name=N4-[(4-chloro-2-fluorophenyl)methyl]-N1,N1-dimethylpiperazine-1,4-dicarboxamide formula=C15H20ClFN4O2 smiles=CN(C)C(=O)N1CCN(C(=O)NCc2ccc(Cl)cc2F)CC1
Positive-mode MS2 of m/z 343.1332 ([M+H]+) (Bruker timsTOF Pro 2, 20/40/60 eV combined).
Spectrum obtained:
strong (>30%): 113.0716 [C5H9N2O+] 158.1293 [C7H16N3O+]
medium (5-30%): 72.0454 [C3H6NO+] 143.0067 [C7H5ClF+]
weak (<5%): 85.0767 [C4H9N2+] 184.1084 [C8H14N3O2+]
